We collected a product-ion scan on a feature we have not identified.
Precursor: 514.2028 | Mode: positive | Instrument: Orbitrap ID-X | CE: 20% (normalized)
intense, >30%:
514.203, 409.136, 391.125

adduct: [M+H]+
formula: C27H27N7O2S
smiles: Cc1cnc(CNC(=O)c2c(=O)c3ccc(N4CCCN(C)CC4)nc3n3c2sc2ccccc23)cn1
